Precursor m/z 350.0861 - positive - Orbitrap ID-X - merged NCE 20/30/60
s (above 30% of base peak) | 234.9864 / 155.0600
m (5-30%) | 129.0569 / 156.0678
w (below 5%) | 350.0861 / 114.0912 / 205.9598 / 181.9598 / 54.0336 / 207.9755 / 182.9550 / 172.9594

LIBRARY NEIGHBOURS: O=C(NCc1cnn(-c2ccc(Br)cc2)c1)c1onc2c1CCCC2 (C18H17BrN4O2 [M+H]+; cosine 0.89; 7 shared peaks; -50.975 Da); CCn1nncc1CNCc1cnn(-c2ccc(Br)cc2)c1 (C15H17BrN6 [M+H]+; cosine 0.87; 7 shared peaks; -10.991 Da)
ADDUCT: [M+H]+
FORMULA: C16H20BrN3O
GROUPS: alcohol, tertiary amine, benzene ring, pyrrolidine, pyrazole, aryl bromide
SMILES: C(c1cnn(-c2ccc(Br)cc2)c1)N1CC(O)C(CC)C1
